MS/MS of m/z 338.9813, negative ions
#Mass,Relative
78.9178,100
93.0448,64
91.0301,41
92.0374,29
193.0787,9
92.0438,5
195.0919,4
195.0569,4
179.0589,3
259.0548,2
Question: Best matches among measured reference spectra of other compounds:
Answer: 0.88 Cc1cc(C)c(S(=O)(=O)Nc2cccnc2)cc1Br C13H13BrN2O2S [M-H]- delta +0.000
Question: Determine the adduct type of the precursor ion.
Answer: [M-H]-
Question: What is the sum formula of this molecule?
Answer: C13H13BrN2O2S
Question: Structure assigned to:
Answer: 2-bromo-4,5-dimethyl-N-(pyridin-3-yl)benzene-1-sulfonamide
Question: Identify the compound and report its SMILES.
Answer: Cc1cc(Br)c(S(=O)(=O)Nc2cccnc2)cc1C
Question: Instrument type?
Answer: Bruker timsTOF Pro 2
Question: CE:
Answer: 60 eV
Question: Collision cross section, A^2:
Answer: 176.2
